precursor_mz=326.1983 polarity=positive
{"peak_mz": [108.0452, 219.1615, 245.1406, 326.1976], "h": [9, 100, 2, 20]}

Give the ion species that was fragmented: [M+H-H2O]+. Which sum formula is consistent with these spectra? C18H25N5O2. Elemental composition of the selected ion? C18H24N5O+. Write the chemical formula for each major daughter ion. 219.1615 C12H19N4+, 108.0452 C6H6NO+. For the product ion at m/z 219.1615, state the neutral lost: C6H5NO. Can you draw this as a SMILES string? C1(c2nc(C)cc(N3CC(N4CC(C(=O)N(C)C)CC4=O)C3)n2)CC1. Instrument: Bruker timsTOF Pro 2. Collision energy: 20 eV. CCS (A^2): 178.5.
